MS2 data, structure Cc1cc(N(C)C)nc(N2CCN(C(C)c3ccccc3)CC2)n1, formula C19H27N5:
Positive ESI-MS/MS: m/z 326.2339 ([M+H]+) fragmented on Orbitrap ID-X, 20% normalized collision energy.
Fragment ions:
[
105.0697 / 167 "C8H9+",
179.1291 / 198 "C9H15N4+",
220.1560 / 55 "C11H18N5+",
222.1715 / 646 "C11H20N5+",
326.2338 / 999 "C19H28N5+"
]
